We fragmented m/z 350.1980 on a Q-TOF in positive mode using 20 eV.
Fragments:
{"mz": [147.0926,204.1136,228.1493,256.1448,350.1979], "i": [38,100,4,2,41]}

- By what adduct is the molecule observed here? [M+H]+
- Mass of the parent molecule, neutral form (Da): 349.1903
- what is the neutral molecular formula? C20H23N5O
- Enter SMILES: c1ccc(NC(=O)CN2CCCC2c2nc3ccccc3n2CC)cn1
